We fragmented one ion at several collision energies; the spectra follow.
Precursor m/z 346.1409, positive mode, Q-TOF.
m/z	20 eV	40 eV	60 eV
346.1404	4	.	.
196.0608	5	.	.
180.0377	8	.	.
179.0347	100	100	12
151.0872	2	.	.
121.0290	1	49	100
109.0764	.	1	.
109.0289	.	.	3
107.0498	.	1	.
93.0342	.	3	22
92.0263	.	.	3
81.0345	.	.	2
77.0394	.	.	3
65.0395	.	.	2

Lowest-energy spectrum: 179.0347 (C9H7O4+) on top. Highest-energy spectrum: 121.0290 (C7H5O2+) on top.
1. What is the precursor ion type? [M+H]+
2. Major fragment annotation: 179.0347 C9H7O4+; 121.0290 C7H5O2+; 93.0342 C6H5O+
3. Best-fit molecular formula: C17H19N3O5
4. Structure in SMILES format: Cc1nc(C2(NC(=O)c3ccc(OCC(=O)O)cc3)CCCC2)no1
